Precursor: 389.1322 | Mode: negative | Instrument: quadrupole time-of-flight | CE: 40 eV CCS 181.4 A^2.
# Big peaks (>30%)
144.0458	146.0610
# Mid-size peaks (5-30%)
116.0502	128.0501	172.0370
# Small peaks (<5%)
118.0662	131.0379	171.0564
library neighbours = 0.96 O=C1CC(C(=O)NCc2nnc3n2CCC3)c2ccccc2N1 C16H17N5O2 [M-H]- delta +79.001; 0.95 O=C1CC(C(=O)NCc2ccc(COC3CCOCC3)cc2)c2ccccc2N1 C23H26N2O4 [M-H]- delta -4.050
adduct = [M-H]-
formula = C20H20F2N2O4
rdbe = 11
smiles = COc1ccc(CCNC(=O)C2CC(=O)Nc3ccccc32)cc1OC(F)F
